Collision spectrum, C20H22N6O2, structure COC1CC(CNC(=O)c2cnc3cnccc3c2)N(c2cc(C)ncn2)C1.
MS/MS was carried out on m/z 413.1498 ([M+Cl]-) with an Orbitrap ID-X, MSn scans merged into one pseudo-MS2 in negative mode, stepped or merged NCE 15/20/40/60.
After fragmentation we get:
High (above 30% of base peak): 129.0457	345.1470	377.1729	413.1498
Mid (5-30%): 41.9983	108.0565	185.0594	198.0673
